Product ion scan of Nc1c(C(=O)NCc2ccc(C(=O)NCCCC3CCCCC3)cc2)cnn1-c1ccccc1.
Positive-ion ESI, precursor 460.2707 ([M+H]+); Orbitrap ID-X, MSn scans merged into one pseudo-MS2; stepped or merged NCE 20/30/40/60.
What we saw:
# strong
186.0664 [C10H8N3O+]
# medium
65.0386 [C5H5+], 77.0386 [C6H5+], 92.0495 [C6H6N+], 95.0492 [C6H7O+], 104.0495 [C7H6N+], 114.0339 [C8H4N+], 119.0605 [C7H7N2+], 119.0856, 131.0605 [C8H7N2+], 169.0399 [C10H5N2O+]
# weak
134.0714
